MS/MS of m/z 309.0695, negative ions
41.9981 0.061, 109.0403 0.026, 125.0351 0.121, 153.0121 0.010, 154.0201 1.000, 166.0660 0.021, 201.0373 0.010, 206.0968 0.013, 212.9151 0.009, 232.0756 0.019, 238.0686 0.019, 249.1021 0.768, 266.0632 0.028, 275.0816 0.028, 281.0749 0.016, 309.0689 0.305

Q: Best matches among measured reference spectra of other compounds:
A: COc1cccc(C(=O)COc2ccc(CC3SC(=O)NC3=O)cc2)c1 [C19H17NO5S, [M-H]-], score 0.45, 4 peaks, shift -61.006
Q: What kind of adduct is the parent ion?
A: [M-H]-
Q: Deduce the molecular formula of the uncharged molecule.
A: C17H14N2O2S
Q: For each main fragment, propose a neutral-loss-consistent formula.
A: 154.0201 C6H6N2OS-, 41.9981 CNO-
Q: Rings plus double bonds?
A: 12
Q: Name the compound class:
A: Benzenoids > Naphthalenes
Q: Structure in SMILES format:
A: Cc1cc(=O)nc(SCC(=O)c2cccc3ccccc23)[nH]1
Q: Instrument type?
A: Orbitrap ID-X
Q: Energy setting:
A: NCE 20
